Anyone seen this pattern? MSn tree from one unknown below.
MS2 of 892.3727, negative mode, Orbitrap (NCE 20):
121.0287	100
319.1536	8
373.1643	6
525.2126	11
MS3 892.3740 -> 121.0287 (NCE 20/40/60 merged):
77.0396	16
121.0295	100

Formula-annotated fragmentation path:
C47H58NO16- -(C40H53NO14)-> C7H5O2-
Question: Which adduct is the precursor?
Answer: [M+HCOO]-
Question: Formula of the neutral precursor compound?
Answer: C46H57NO14
Question: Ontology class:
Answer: Lipids and lipid-like molecules / Prenol lipids
Question: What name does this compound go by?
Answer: Taxol C
Question: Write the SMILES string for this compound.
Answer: CCCCCC(=O)NC(c1ccccc1)C(O)C(=O)OC1CC2(O)C(OC(=O)c3ccccc3)C3C4(OC(C)=O)COC4CC(O)C3(C)C(=O)C(OC(C)=O)C(=C1C)C2(C)C
